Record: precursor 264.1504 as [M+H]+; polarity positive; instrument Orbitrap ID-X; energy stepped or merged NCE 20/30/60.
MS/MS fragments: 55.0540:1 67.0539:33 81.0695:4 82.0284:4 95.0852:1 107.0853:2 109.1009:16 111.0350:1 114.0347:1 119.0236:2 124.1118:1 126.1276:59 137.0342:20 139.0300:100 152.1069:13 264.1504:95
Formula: C14H18FN3O
Smiles: C1C2CCCC(C2)CN1C(=O)Nc1ccc(F)nc1
